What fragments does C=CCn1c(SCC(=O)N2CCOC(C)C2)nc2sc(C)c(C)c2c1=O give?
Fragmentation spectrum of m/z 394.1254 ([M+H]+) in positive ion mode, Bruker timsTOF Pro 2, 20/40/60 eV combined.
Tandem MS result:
(138.038, 4%) "C7H8NS+" / (166.033, 100%) / (168.029, 5%) / (194.028, 20%) / (293.042, 79%) "C13H13N2O2S2+" / (295.040, 4%)
CCS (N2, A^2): 194.3
